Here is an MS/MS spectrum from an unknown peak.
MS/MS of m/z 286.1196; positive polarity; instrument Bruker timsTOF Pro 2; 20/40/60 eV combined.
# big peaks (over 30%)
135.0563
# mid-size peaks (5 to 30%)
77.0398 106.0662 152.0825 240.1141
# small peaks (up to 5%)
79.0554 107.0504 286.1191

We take [M+H]+, so the intact neutral weighs 286.1196 - 1.0073 = 285.1123 Da.
Candidate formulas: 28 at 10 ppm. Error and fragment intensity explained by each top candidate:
C12H16FN3O4 -0.6 ppm, 100%
C15H15N3O3 +3.4 ppm, 100%
C9H16N7O2P +7.1 ppm, 100%
C8H12FN9O2 +8.9 ppm, 100%
Candidate C15H15N3O3 preferred (+3.4 ppm, RDBE 10); candidates such as C12H16FN3O4 achieve the same coverage only with more heteroatom kinds.
Breaking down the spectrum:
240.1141 C14H14N3O+, loss of formic acid (or H2O + CO) (CH2O2)
152.0825 C7H10N3O+, loss of C8H6O2
135.0563 C7H7N2O+, loss of C8H9NO2
106.0662 C7H8N+, loss of C8H8N2O3
77.0398 C6H5+, loss of C9H11N3O3; phenyl
Possible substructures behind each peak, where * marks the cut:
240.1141 *C(NC(=O)c1n[nH]c2c1CCC2)c1ccccc1
152.0825 *NC(=O)c1n[nH]c2c1CCC2
135.0563 *C(=O)c1n[nH]c2c1CCC2
106.0662 *NC(*)c1ccccc1
Structure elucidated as [nH]1nc(C(=O)NC(C(=O)O)c2ccccc2)c2c1CCC2; its formula is C15H15N3O3.
